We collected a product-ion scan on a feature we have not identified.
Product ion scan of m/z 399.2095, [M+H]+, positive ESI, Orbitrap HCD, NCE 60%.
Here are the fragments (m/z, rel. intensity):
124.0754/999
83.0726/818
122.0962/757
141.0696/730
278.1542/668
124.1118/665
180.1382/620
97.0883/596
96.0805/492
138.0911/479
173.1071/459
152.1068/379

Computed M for [M+H]+: 399.2095 - 1.0073 = 398.2022
39 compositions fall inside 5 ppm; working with C23H30N2O2S (-1.4 ppm; RDBE 10).
The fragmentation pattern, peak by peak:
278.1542 C19H20NO+, loss of C4H11NOS
180.1382 C11H18NO+, loss of C12H13NOS
141.0696 C11H9+, loss of C12H22N2O2S
124.1118 C8H14N+, loss of C15H17NO2S
124.0754 C7H10NO+, loss of C16H21NOS
122.0962 C8H12N+, loss of C15H19NO2S
97.0883 C6H11N+, loss of C17H20NO2S
96.0805 C6H10N+, loss of C17H21NO2S
83.0726 C5H9N+, loss of C18H22NO2S
Structure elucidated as CN=S1(=O)CCCC2(CCCN2C(=O)CCCc2ccc3ccccc3c2)C1; its formula is C23H30N2O2S.
